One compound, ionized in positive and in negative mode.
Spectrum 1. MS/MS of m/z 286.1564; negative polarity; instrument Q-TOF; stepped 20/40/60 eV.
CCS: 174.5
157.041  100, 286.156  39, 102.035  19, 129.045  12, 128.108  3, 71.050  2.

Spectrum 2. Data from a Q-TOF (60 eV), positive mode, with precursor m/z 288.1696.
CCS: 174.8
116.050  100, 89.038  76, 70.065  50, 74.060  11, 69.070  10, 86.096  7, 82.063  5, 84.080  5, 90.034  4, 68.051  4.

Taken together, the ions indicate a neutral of 287.1637 from 286.1564 as [M-H]-; 287.1623 from 288.1696 as [M+H]+.
1. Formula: C16H21N3O2
2. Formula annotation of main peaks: from the [M-H]- precursor, 157.041 C9H5N2O-; 129.045 C8H5N2-; 128.108 C7H14NO-; 102.035 C7H4N-
3. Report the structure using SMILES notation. CCC1(C)CN(C(=O)NCc2ccc(C#N)cc2)CCO1
